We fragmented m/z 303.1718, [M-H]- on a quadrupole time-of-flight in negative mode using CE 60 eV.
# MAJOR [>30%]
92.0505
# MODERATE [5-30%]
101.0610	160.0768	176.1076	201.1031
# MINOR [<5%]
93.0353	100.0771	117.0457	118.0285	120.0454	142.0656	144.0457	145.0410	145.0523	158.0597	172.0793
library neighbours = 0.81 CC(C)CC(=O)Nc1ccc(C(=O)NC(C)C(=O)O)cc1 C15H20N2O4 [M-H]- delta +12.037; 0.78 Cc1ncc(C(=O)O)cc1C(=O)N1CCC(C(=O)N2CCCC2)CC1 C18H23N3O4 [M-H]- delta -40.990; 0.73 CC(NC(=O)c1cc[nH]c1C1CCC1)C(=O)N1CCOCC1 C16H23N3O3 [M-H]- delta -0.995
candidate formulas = C10H24N8OS (-1.0 ppm), C17H24N2O3 (+1.3 ppm), C17H24F4 (-7.7 ppm), C15H23F3N2O (+9.3 ppm); 15 CHNOPSFCl formulas within 10 ppm
formula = C17H24N2O3
smiles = c1cccc(C(=O)NCC2CCOC2)c1NC(=O)C(C)(C)C
